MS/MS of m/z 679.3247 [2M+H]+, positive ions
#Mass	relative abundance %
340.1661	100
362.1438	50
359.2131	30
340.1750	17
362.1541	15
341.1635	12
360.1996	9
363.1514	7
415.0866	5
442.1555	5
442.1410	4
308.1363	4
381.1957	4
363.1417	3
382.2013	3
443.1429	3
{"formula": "C19H21N3O3", "precursor_ion": "C38H43N6O6+", "fragments": "340.1661 C19H22N3O3+", "instrument": "Bruker timsTOF Pro 2", "collision_energy": "20 eV", "ccs": "283.0"}
